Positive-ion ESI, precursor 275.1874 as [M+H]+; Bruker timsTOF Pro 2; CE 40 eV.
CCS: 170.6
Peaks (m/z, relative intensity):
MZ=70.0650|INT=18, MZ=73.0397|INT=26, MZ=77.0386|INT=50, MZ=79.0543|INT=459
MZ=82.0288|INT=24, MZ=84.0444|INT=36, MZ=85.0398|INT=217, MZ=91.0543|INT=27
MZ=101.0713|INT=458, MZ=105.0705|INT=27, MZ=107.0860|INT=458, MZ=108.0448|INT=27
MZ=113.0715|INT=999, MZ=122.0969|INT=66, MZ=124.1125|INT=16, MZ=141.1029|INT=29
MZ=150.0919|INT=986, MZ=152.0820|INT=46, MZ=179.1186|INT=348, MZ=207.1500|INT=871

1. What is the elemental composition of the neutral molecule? C15H22N4O
2. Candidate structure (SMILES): O=C(NCCCn1ccnc1)N1CC2C3CCC(C3)C21
3. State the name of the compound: N-[3-(1H-imidazol-1-yl)propyl]-3-azatricyclo[4.2.1.0,2,5]nonane-3-carboxamide
